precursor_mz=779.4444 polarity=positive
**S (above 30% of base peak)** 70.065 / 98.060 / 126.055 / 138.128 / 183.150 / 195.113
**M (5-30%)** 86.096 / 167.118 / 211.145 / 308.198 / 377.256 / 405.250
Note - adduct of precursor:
[M+H]+
Formula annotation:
C40H58N8O8
Q: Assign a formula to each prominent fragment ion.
86.096 C5H12N+, 70.065 C4H8N+
Signature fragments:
86.096 = leucine/isoleucine immonium; 70.065 = pyrrolinium (proline/pyrrolidine immonium)
Compound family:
Organic acids and derivatives > Carboxylic acids and derivatives > Amino acids, peptides, and analogues
Classification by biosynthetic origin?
Amino acids and Peptides / Oligopeptides
What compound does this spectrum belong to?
Heterophyllin B
Which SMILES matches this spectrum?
C1CC2C(=O)N3CCCC3C(=O)N3CCCC3C(=O)NC(C(C)CC)C(=O)NC(Cc3ccccc3)C(=O)NCC(=O)NCC(=O)NC(CC(C)C)C(=O)N2C1
MS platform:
Orbitrap ID-X
Which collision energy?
NCE 30%
